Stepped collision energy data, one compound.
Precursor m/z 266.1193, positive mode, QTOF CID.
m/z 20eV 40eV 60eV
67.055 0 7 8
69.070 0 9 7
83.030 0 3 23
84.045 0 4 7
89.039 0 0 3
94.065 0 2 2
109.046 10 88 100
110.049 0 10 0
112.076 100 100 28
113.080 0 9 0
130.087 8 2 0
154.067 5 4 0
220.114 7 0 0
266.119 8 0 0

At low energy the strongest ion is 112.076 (C6H10NO+), but at high energy 109.046 (C7H6F+) outgrows it.
The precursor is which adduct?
[M+H]+
Assign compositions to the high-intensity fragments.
112.076 C6H10NO+; 109.046 C7H6F+
What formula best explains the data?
C14H16FNO3
Proposed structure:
O=C(Cc1ccccc1F)NC1CCC(C(=O)O)C1
